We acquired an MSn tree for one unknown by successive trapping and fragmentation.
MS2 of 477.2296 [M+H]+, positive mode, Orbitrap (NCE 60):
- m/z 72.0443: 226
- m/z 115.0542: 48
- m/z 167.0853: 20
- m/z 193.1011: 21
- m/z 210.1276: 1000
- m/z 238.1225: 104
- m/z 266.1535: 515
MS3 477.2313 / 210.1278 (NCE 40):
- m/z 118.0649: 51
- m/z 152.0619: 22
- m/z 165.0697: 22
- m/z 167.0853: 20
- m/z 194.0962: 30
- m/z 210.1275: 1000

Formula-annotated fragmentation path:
C29H34ClN2O2+, minus C14H18ClNO2 gives C15H16N+
Which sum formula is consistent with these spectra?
C29H33ClN2O2
What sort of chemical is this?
Diphenylmethanes
Compound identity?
loperamide
Structure, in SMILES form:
CN(C)C(=O)C(CCN1CCC(O)(c2ccc(Cl)cc2)CC1)(c1ccccc1)c1ccccc1
